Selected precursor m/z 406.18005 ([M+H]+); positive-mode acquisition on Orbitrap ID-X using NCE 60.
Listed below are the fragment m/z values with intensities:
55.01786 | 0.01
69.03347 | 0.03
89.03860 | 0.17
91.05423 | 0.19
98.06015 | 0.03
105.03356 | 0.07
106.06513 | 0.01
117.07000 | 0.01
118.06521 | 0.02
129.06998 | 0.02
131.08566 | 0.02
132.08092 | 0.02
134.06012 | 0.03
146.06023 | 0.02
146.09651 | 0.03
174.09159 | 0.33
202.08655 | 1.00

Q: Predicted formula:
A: C20H27N3O4S
Q: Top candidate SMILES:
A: O=C1CCCN1Cc1ccc(C(=O)N2CCCC(N3CCCS3(=O)=O)C2)cc1
